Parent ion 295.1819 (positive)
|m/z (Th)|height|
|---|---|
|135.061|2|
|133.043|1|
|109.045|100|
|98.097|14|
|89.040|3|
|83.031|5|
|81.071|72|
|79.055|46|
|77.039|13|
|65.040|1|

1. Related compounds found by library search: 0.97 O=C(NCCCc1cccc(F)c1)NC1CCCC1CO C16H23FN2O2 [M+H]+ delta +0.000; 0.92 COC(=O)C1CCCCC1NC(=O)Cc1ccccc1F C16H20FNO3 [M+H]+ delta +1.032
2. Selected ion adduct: [M+H]+
3. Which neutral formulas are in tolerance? C17H27O2P (-0.8 ppm), C16H23FN2O2 (+0.9 ppm), C9H23FN8S (-1.4 ppm), C15H28ClFO2 (-5.3 ppm), C14H22F4N2 (+9.2 ppm); 13 CHNOPSFCl formulas within 10 ppm
4. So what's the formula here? C16H23FN2O2
5. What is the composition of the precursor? C16H24FN2O2+
6. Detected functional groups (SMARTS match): alcohol, urea, benzene ring, aryl fluoride
7. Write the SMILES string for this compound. O=C(NCCCc1cccc(F)c1)NCC1CCCC1O
8. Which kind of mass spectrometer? Bruker timsTOF Pro 2
9. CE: 60 eV
10. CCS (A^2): 166.0
